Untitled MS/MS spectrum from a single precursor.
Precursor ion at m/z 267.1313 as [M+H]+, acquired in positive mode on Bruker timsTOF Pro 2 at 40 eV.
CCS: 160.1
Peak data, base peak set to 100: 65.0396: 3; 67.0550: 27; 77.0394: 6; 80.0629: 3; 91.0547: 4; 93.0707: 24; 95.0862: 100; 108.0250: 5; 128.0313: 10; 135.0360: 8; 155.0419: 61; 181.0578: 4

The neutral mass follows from [M+H]+ as 267.1313 - 1.0073 = 266.1240 Da.
18 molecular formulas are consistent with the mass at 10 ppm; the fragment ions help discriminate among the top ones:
C9H14N8O2 +0.2 ppm, 95%
C13H21ClF2O -3.3 ppm, 81%
C14H16F2N2O +3.6 ppm, 100%
C10H23N2O2PS +8.4 ppm, 93%
m/z 108.0250 fits C14H16F2N2O (as C6H3FN+) and rules out C9H14N8O2.
Preferred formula C14H16F2N2O -- +3.6 ppm, RDBE 7, strongest fragment support.
Major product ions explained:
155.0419 C7H5F2N2+, loss of C7H12O
128.0313 C6H4F2N+, loss of C8H13NO
108.0250 C6H3FN+, loss of C8H14FNO
95.0862 C7H11+, loss of C7H6F2N2O
67.0550 C5H7+, loss of C9H10F2N2O
Substructure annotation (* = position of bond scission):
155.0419 *Nc1c(F)cc(C#N)cc1F
128.0313 *Nc1c(F)cc(*)cc1F
95.0862 *CC1(C)CCCC1*
Spectrum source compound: CC1(CO)CCCC1Nc1c(F)cc(C#N)cc1F, C14H16F2N2O.
